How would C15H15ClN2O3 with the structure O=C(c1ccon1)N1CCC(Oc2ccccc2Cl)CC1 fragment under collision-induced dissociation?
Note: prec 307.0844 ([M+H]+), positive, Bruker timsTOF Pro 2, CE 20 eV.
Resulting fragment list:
<peaks>
67.055:2 [C5H7+]
82.066:3 [C5H8N+]
96.009:7 [C4H2NO2+]
110.061:8 [C6H8NO+]
125.035:49
151.087:3 [C8H11N2O+]
179.082:100 [C9H11N2O2+]
307.085:5 [C15H16ClN2O3+]
</peaks>
CCS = 167.0
